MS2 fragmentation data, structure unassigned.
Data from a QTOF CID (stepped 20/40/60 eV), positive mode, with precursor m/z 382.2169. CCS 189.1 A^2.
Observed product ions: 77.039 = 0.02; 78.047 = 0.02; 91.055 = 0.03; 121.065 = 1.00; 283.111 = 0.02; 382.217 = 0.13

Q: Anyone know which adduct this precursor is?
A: [M+H]+
Q: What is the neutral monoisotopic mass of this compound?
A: 381.2086
Q: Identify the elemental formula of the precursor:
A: C19H32N3O3S+
Q: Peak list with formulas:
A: 121.065 C8H9O+
Q: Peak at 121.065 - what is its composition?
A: C8H9O+
Q: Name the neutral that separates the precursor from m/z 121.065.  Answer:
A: C11H23N3O2S
Q: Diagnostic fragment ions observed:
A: 121.065 = methoxybenzyl, 91.055 = benzyl/tropylium, 77.039 = phenyl
Q: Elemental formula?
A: C19H31N3O3S
Q: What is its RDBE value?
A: 6
Q: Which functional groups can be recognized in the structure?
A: methoxy; tertiary amine; sulfonamide; benzene ring
Q: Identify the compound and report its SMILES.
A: COc1ccc(CN2CCCN(S(=O)(=O)N3CCCCCC3)CC2)cc1
